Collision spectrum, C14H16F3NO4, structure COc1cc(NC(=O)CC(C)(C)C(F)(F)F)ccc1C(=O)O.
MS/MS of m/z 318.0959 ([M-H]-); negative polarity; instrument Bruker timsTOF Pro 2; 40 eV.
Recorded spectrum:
big peaks (> 30 %): [178.0148, 134.0251, 122.0612]
mid-size peaks (5–30 %): [318.0973, 274.1065, 259.0825, 166.0516, 107.0378]
small peaks (≤ 5 %): [258.0751, 192.0300, 186.0926]
